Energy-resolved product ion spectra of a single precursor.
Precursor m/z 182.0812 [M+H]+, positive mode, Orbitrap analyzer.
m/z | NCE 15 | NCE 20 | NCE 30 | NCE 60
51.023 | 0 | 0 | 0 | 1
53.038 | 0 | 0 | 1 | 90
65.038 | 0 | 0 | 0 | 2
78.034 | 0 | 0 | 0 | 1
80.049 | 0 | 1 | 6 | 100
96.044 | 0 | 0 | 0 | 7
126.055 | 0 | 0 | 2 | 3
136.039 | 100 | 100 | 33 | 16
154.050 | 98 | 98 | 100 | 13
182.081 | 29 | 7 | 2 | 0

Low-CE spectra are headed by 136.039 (C7H6NO2+); high-CE spectra are headed by 80.049 (C5H6N+).
1. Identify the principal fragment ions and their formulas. 154.050 C7H8NO3+, 136.039 C7H6NO2+, 80.049 C5H6N+
2. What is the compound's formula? C9H11NO3
3. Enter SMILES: CCOc1nccc(C)c1C(=O)O
